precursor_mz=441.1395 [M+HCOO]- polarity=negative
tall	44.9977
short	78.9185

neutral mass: 396.1409
candidate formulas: C18H19F3N4O3 (+0.9 ppm), C19H24O9 (-1.9 ppm), C11H16F4N10O2 (+4.8 ppm); 75 CHNOPSFCl formulas within 5 ppm
formula: C18H19F3N4O3
smiles: COc1cccc(C(=O)N2CCN(c3ccc(C(F)(F)F)nn3)CC2)c1OC
instrument: Orbitrap ID-X
collision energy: 15% (normalized)
